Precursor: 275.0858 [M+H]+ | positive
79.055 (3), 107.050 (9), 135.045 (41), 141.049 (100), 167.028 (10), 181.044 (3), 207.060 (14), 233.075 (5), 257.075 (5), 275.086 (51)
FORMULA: C14H14N2O2S
PRECURSOR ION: C14H15N2O2S+
RDBE: 9
SMILES: O=C(Nc1nc2c(s1)CCC2)C1CC1c1ccco1
INSTRUMENT: Bruker timsTOF Pro 2
COLLISION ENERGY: 20 eV
CCS: 167.6
